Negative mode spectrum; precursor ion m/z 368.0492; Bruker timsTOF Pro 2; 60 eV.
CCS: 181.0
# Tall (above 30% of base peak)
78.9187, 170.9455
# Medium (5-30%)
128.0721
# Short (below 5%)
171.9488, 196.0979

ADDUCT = [M-H]-
FORMULA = C16H20BrNO4
DIAGNOSTIC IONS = 78.9187 = bromide
SMILES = O=C(O)C1CCN(C(=O)CCCOc2ccccc2Br)CC1
